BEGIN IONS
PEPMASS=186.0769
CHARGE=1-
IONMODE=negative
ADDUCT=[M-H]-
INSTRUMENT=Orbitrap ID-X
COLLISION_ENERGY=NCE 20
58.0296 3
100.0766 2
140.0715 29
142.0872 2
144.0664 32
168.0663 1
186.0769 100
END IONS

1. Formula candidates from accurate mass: C8H13NO4 (-1.5 ppm)
2. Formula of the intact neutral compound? C8H13NO4
3. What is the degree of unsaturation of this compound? 3
4. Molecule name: 1-acetyl-3-hydroxypiperidine-3-carboxylic acid
5. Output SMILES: CC(=O)N1CCCC(O)(C(=O)O)C1
